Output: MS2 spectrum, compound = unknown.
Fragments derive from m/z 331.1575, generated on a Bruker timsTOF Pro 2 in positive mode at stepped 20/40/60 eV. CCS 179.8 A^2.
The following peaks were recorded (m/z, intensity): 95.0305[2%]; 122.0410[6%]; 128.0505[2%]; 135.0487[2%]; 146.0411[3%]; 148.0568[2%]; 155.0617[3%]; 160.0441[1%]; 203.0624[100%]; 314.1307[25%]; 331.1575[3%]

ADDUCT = [M+H]+
NEUTRAL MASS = 330.1492
PRECURSOR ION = C17H20FN4O2+
FORMULA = C17H19FN4O2
GROUPS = amide, benzene ring, pyrazole, aryl fluoride
SMILES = Cc1cn(-c2ccccc2F)nc1C(=O)NC1CCC(C(N)=O)C1
